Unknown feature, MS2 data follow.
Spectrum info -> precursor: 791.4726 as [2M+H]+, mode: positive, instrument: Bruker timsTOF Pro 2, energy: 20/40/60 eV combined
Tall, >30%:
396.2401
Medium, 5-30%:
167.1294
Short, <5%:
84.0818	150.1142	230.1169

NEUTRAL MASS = 395.2321
PRECURSOR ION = C44H59N10O4+
FRAGMENTS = 396.2401 C22H30N5O2+; 230.1169 C14H16NO2+; 167.1294 C8H15N4+; 84.0818 C5H10N+
DIAGNOSTIC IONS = 84.0818 = tetrahydropyridinium (piperidine type)
FORMULA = C22H29N5O2
RDBE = 11
GROUPS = amide, benzene ring, piperidine
SMILES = Cc1nc(C2CCCCN2C(=O)C2CCCN(C(=O)Cc3ccccc3)C2)n[nH]1
